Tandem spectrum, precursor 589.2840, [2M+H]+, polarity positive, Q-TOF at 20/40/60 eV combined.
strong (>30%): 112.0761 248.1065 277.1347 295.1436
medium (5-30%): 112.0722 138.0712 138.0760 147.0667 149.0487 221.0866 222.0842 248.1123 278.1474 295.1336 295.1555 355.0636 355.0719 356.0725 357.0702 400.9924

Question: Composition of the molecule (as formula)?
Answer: C15H19FN2O3
Question: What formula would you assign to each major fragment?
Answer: 277.1347 C15H18FN2O2+, 138.0712 C8H9FN+, 112.0761 C6H10NO+
Question: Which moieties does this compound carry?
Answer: amide, lactam, alcohol, benzene ring, aryl fluoride
Question: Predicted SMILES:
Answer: CC1(C(=O)NCc2ccc(CO)c(F)c2)CCC(=O)NC1
Question: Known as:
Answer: N-{[3-fluoro-4-(hydroxymethyl)phenyl]methyl}-3-methyl-6-oxopiperidine-3-carboxamide
